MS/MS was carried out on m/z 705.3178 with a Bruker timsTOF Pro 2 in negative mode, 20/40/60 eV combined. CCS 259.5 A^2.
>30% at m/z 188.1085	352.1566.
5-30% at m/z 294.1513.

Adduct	[2M-H]-
Neutral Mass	353.1627
Formula	C21H23NO4
Precursor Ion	C42H45N2O8-
Smiles	Cc1ccccc1C1CC1C(=O)N(C)Cc1ccc(OCC(=O)O)cc1
